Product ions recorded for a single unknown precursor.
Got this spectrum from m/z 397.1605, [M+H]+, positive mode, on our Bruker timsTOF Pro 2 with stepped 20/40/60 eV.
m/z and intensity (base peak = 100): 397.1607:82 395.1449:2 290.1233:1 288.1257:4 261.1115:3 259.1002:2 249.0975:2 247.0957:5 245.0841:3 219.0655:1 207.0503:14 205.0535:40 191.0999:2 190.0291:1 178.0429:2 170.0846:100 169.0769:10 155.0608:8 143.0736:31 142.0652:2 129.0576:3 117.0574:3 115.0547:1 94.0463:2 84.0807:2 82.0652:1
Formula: C19H23ClF2N4O
Smiles: CC1(C)Cc2c(cnn2-c2ccccc2Cl)CN(CC(=O)NCC(F)F)C1
